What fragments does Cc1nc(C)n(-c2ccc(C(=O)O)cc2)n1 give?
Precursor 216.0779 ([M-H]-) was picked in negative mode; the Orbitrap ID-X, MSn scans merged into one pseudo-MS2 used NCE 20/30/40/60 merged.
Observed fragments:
40.0190:8 66.0096:3 96.0564:100[C4H6N3-] 170.0720:5[C10H8N3-] 172.0875:45[C10H10N3-] 216.0769:5[C11H10N3O2-]
